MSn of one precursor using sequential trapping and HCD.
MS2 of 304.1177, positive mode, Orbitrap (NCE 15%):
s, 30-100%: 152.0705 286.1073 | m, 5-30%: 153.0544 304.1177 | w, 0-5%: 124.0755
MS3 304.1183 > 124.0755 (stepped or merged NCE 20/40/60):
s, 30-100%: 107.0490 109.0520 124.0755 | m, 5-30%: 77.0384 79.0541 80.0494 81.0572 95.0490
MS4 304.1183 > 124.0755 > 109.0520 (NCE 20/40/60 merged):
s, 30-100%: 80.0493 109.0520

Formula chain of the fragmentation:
C16H18NO5+ -(C9H8O4)-> C7H10NO+ -(CH3)-> C6H7NO+
ADDUCT: [M+H]+
FORMULA: C16H17NO5
SMILES: Cc1cc2c(cc1NC(=O)C1CC=CCC1C(=O)O)OCO2
